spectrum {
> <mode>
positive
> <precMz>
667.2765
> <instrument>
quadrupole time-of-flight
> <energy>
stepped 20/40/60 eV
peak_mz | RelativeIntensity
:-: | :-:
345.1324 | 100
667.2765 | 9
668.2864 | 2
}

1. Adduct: [2M+Na]+
2. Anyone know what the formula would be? C18H18N4O2
3. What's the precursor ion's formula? C36H36N8NaO4+
